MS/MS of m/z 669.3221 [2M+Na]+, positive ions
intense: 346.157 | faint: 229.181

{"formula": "C16H25N3O2S", "instrument": "Bruker timsTOF Pro 2", "collision_energy": "40 eV", "ccs": "267.5"}
